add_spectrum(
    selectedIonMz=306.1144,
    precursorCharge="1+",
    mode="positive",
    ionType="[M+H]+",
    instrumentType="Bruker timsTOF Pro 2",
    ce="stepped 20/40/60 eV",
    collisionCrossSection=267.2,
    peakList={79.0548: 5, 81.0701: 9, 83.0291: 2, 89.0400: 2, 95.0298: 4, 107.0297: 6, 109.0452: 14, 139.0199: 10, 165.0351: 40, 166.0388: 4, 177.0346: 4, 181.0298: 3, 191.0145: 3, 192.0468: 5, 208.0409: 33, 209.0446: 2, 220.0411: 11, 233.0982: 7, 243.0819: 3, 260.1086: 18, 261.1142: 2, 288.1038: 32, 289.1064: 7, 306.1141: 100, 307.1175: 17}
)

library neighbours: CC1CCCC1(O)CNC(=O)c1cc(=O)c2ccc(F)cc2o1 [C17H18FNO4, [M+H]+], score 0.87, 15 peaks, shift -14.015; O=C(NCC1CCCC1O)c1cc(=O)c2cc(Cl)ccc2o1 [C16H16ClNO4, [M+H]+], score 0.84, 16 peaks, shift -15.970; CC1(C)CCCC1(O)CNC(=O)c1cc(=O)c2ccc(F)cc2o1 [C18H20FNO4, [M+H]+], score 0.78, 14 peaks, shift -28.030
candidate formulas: C11H20ClN5OS (-1.9 ppm), C16H16FNO4 (+2.6 ppm), C16H19NO3S (-4.7 ppm), C9H13F2N7O3 (+7.6 ppm), C11H22F3NOS2 (-7.8 ppm); 42 CHNOPSFCl formulas within 10 ppm
formula: C16H16FNO4
precursor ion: C16H17FNO4+
fragments: 288.1038 C16H15FNO3+; 260.1086 C15H15FNO2+; 220.0411 C11H7FNO3+; 208.0409 C10H7FNO3+; 192.0468 C10H7FNO2+; 165.0351 C9H6FO2+; 109.0452 C7H6F+; 81.0701 C6H9+
smiles: O=C(NCC1(O)CCCC1)c1cc(=O)c2ccc(F)cc2o1
name: 7-fluoro-N-[(1-hydroxycyclopentyl)methyl]-4-oxo-4H-chromene-2-carboxamide
